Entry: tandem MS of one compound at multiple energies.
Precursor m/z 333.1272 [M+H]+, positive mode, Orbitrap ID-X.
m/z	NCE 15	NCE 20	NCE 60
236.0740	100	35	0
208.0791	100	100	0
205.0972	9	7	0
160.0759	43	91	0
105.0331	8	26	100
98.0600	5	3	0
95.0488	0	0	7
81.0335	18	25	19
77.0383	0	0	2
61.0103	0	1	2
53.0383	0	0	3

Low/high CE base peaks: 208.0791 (C11H14NOS+) / 105.0331 (C7H5O+).
Question: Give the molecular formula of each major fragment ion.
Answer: 236.0740 C12H14NO2S+, 208.0791 C11H14NOS+, 160.0759 C10H10NO+, 105.0331 C7H5O+, 81.0335 C5H5O+
Question: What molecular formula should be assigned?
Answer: C17H20N2O3S
Question: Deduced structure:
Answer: CSCCC(NC(=O)c1ccccc1)C(=O)NCc1ccco1
